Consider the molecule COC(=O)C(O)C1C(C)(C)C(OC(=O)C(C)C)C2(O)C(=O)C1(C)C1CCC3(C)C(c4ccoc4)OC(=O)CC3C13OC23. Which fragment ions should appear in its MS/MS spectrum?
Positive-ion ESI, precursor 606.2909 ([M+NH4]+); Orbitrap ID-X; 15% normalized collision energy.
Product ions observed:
Product m/z	relative abundance
95.049	433
155.070	973
356.150	212
395.186	350
405.160	329
423.181	293
441.191	208
455.206	361
465.191	801
483.201	999
501.212	610
589.264	197
